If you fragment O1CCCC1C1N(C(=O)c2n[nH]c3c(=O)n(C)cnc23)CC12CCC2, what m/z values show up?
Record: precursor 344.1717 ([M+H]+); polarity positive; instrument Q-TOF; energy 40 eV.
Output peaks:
177.0415 (1000); 109.0655 (155); 81.0701 (136); 168.1388 (65); 151.1124 (63); 79.0546 (60); 97.0654 (57)
Ion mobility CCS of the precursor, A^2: 181.5
